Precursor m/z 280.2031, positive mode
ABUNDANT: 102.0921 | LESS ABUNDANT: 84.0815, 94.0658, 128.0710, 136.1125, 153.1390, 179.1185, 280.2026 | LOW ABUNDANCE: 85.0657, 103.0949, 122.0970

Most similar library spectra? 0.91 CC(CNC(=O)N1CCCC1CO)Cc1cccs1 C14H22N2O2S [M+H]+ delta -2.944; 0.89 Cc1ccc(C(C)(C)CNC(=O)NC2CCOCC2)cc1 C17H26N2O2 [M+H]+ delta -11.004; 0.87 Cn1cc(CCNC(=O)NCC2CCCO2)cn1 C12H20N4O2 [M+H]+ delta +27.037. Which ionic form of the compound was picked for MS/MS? [M+H]+. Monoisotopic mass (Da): 279.1947. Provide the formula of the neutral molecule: C15H25N3O2. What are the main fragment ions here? 179.1185 C10H15N2O+, 153.1390 C9H17N2+, 128.0710 C6H10NO2+, 102.0921 C5H12NO+, 94.0658 C6H8N+. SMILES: CC(CCc1cccn1C)NC(=O)N1CCCC1CO. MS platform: Bruker timsTOF Pro 2. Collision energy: 20 eV. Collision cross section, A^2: 164.4.
